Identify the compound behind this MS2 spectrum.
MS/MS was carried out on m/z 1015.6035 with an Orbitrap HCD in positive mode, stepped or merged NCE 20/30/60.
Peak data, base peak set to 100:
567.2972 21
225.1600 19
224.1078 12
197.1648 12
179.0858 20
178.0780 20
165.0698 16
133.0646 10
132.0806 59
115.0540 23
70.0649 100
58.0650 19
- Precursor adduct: [M+H]+
- From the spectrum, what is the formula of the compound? C58H78N8O8
- Does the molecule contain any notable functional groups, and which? amide, secondary amine, benzene ring, pyrrolidine, alkyne
- Assigned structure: CNC(C)C(=O)NC(C(=O)N1CCCC1C(=O)NC1c2ccccc2CC1OCC#CC#CCOC1Cc2ccccc2C1NC(=O)C1CCCN1C(=O)C(NC(=O)C(C)NC)C1CCCCC1)C1CCCCC1
